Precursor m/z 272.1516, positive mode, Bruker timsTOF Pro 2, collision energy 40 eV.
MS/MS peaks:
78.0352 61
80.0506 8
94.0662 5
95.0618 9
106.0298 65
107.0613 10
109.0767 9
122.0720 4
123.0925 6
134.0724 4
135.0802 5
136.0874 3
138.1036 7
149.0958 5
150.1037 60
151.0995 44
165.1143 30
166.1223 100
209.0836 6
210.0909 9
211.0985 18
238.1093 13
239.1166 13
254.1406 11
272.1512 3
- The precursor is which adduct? [M+H]+
- Neutral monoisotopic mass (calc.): 271.1433
- Write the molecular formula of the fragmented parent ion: C14H18N5O+
- Which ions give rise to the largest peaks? 150.1037 C8H12N3+; 106.0298 C6H4NO+; 78.0352 C5H4N+
- Any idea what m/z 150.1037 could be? C8H12N3+
- What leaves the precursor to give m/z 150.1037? C6H6N2O
- Determine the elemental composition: C14H17N5O
- IHD? 9
- Substructure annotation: amide; aniline nitrogen; pyridine; pyrimidine
- Please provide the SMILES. Cc1cc(CNC(=O)c2ccncc2)nc(N(C)C)n1
